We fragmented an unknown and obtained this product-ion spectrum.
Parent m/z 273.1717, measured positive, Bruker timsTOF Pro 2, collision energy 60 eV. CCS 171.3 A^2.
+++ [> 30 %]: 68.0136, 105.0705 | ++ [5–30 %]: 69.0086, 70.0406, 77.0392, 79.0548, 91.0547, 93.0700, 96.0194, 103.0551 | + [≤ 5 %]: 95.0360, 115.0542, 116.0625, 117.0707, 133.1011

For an [M+H]+ ion, the uncharged species has mass 273.1717 - 1.0073 = 272.1644 Da.
11 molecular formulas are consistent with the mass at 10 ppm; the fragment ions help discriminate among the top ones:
C12H21FN4O2 -1.6 ppm, 93%
C15H20N4O +2.6 ppm, 100%
C12H24N4OS -9.8 ppm, 93%
Best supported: C15H20N4O, mass error +2.6 ppm, RDBE 8.
Fragment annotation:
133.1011 C10H13+, loss of C5H8N4O
117.0707 C9H9+, loss of C6H12N4O
96.0194 C3H2N3O+, loss of C12H19N
93.0700 C7H9+, loss of C8H12N4O
91.0547 C7H7+, loss of C8H14N4O
79.0548 C6H7+, loss of C9H14N4O
77.0392 C6H5+, loss of C9H16N4O; phenyl
70.0406 C2H4N3+, loss of C13H17NO
Substructures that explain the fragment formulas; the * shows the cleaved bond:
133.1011 *C(C)(C)c1cccc(C)c1
96.0194 *C(=O)c1cnnn1*
93.0700 *c1cccc(C)c1
91.0547 *c1cccc(C)c1
So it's n1(CC)nncc1C(=O)NC(C)(C)c1cccc(C)c1, which fits C15H20N4O.
